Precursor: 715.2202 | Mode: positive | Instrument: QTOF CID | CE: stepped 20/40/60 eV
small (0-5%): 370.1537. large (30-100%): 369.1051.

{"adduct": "[2M+Na]+", "formula": "C18H19FN2O2S"}
